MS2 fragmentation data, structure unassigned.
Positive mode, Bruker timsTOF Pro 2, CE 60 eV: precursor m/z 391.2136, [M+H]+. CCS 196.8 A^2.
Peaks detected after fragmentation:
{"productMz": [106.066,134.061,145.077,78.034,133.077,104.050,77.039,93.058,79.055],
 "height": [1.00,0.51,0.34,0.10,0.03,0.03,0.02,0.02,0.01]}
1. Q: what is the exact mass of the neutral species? 390.2056
2. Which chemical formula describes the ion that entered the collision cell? C23H27N4O2+
3. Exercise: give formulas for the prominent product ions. 145.077 C9H9N2+; 134.061 C8H8NO+; 106.066 C7H8N+
4. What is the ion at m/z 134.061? C8H8NO+
5. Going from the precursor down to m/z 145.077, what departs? C14H18N2O2
6. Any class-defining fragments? 77.039 = phenyl
7. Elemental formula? C23H26N4O2
8. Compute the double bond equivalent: 13
9. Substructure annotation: amide; alcohol; benzene ring; pyridine; imidazole
10. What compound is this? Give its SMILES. O=C(CCc1ccccn1)NC1CC(Cn2ccnc2-c2ccccc2)CC1O
11. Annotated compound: rac-N-[(1R,2R)-2-hydroxy-4-[(2-phenyl-1H-imidazol-1-yl)methyl]cyclopentyl]-3-(pyridin-2-yl)propanamide
